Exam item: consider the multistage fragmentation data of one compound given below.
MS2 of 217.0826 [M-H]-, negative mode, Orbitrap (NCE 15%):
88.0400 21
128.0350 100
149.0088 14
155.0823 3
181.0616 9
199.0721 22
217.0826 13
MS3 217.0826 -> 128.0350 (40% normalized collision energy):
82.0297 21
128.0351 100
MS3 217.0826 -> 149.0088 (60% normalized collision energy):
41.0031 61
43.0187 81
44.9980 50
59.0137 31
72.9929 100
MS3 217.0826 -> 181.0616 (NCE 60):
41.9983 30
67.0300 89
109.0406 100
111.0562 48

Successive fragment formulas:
C8H13N2O5- -(C3H7NO2)-> C5H6NO3-
C8H13N2O5- -(H4O2)-> C8H9N2O3-
FORMULA	C8H14N2O5
CLASS	Amino acids, peptides, and analogues
SMILES	CC(NC(=O)CCC(N)C(=O)O)C(=O)O
NAME	Gamma-Glutamylalanine
